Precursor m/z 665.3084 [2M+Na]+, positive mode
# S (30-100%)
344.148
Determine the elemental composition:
C18H19N5O
Which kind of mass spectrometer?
Bruker timsTOF Pro 2
Collision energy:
40 eV
CCS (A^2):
274.6
